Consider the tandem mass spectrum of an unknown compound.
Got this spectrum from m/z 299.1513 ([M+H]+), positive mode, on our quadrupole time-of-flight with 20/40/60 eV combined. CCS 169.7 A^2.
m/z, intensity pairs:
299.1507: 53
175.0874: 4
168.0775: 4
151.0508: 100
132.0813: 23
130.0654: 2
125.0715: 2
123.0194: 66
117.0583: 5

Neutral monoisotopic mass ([M+H]+): 299.1513 - 1.0073 = 298.1440 Da
29 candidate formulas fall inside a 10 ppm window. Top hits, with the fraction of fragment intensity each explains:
C13H19FN4O3 -0.3 ppm, 98%
C14H23N2O3P -2.0 ppm, 98%
C16H18N4O2 +3.5 ppm, 98%
Candidate C16H18N4O2 preferred (+3.5 ppm, RDBE 10); candidates such as C13H19FN4O3 achieve the same coverage only with more heteroatom kinds.
My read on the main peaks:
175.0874 C10H11N2O+, loss of C6H8N2O
168.0775 C7H10N3O2+, loss of C9H9N
151.0508 C7H7N2O2+, loss of C9H12N2
132.0813 C9H10N+, loss of C7H9N3O2
123.0194 C5H3N2O2+, loss of C11H16N2
117.0583 C8H7N+, loss of C8H12N3O2
Annotation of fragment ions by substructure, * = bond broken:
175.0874 *C(=O)NC1CCCc2cccnc21
168.0775 *NC(=O)c1cnn2c1OCCC2
151.0508 *C(=O)c1cnn2c1OCCC2
132.0813 *C1CCCc2cccnc21
Note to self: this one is O=C(NC1CCCc2cccnc21)c1cnn2c1OCCC2, C16H18N4O2.
